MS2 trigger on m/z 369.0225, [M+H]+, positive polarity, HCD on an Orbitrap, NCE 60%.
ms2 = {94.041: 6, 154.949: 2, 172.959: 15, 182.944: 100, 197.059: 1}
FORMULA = C18H13BrN2O2
SMILES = O=C(c1ccc(Br)cc1)N1CCc2cc(-c3ccno3)ccc21
NAME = 1-(4-BROMOBENZOYL)-5-(1,2-OXAZOL-5-YL)-2,3-DIHYDRO-1H-INDOLE
